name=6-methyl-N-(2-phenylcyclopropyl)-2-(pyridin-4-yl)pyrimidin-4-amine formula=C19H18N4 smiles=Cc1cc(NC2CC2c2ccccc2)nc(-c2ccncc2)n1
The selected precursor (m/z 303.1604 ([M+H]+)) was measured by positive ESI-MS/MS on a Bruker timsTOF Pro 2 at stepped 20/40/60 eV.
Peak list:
91.0548 133 C7H7+
105.0452 82 C6H5N2+
115.0545 206 C9H7+
117.0703 198 C9H9+
158.0718 107 C9H8N3+
159.0790 109
170.0718 25 C10H8N3+
185.0931 24
186.0925 32 C10H10N4+
187.0979 49 C10H11N4+
199.0995 38 C11H11N4+
211.0984 164 C12H11N4+
303.1611 999 C19H19N4+
Collision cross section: 178.3
